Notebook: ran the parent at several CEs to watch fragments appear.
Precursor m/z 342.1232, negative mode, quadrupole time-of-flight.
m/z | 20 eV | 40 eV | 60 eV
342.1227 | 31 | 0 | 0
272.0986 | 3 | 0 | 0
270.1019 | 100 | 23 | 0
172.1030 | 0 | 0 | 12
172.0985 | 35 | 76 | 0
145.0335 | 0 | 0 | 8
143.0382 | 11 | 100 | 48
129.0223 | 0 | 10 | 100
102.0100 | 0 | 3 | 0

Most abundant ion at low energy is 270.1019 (C12H17ClN3O2-); at high energy it is 129.0223 (C5H6ClN2-).
Q: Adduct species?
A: [M-H]-
Q: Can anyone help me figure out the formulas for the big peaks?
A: 270.1019 C12H17ClN3O2-, 172.0985 C8H14NO3-, 143.0382 C6H8ClN2-, 129.0223 C5H6ClN2-
Q: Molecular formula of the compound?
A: C15H22ClN3O4
Q: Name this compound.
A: 3-[2-(4-chloro-3,5-dimethyl-1H-pyrazol-1-yl)-N-[(oxolan-2-yl)methyl]acetamido]propanoic acid
Q: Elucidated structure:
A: Cc1c(Cl)c(C)nn1CC(=O)N(CCC(=O)O)CC1CCCO1
